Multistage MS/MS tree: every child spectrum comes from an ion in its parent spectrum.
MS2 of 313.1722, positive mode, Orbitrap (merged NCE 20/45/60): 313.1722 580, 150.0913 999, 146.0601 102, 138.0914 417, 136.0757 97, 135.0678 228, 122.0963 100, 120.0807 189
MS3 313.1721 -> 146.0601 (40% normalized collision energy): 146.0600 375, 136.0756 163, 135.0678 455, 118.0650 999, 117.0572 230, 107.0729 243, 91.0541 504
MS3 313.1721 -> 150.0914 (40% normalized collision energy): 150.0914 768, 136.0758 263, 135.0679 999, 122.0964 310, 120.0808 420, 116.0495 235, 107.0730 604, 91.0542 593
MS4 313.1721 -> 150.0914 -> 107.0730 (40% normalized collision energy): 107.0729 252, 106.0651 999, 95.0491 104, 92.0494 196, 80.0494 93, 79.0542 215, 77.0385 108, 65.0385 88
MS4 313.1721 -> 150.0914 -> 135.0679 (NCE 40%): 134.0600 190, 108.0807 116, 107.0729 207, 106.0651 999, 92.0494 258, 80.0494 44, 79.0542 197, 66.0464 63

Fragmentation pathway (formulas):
C16H23F2N2O2+ -(C7H15F2NO)-> C9H8NO+
C16H23F2N2O2+ -(C7H11F2NO)-> C9H12NO+ -(C2H3O)-> C7H9N+
C16H23F2N2O2+ -(C7H11F2NO)-> C9H12NO+ -(CH3)-> C8H9NO+
Identify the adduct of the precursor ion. [M+H]+. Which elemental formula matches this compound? C16H22F2N2O2. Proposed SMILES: COc1nc(C)cc(C)c1CNC(=O)C1CCC(F)(F)CC1.
